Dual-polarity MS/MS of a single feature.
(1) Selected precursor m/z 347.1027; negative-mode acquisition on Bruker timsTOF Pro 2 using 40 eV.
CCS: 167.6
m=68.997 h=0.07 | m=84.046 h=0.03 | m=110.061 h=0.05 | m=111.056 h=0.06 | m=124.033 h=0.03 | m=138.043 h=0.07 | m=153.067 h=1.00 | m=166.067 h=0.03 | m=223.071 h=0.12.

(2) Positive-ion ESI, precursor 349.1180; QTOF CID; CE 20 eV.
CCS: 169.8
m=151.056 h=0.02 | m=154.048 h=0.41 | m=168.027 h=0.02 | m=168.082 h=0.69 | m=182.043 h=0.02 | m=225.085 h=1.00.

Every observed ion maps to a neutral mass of 348.1100 from 347.1027 as [M-H]-, 348.1107 from 349.1180 as [M+H]+.
Question: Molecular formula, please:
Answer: C15H16F4N2O3
Question: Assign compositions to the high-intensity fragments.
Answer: from the [M+H]+ precursor, 225.085 C8H12F3N2O2+; 168.082 C9H11FNO+; 154.048 C5H7F3NO+
Question: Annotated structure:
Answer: CC(C)(NC(=O)C(F)(F)F)C(=O)N1CCOc2cccc(F)c2C1
